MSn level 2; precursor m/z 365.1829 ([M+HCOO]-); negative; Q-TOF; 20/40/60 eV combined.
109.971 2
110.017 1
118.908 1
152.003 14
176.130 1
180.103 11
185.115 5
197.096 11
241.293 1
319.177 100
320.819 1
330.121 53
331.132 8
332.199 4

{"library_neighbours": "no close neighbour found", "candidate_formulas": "C16H24N4O3 (-0.4 ppm), C10H25N8O2P (+2.8 ppm), C11H24F4N4O2 (+3.6 ppm), C15H28O7 (+3.7 ppm), C16H27ClF2N2 (+5.0 ppm); 19 CHNOPSFCl formulas within 10 ppm", "formula": "C16H24N4O3", "fragments": "319.177 C16H23N4O3-; 180.103 C10H14NO2-", "rdbe": "7", "smiles": "CCOc1cncc(N2CCC(C3OCCC3C(N)=O)CC2)n1"}
